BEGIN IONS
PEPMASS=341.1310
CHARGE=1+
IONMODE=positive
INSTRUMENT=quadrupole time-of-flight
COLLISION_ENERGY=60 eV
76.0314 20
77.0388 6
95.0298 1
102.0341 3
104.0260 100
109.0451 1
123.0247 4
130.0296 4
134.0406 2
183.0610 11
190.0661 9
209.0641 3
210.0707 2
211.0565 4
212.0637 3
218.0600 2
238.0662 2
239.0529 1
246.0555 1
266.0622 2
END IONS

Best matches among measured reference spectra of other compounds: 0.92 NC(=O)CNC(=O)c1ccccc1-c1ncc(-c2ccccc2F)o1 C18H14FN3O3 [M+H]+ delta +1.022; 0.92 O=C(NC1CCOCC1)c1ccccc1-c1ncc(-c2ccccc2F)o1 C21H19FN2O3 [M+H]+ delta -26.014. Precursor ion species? [M+H]+. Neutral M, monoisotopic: 340.1223. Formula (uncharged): C19H17FN2O3. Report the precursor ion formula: C19H18FN2O3+. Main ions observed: 104.0260 C7H4O+, 77.0388 C6H5+. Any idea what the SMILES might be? CC(CO)NC(=O)c1ccccc1-c1ncc(-c2ccccc2F)o1.
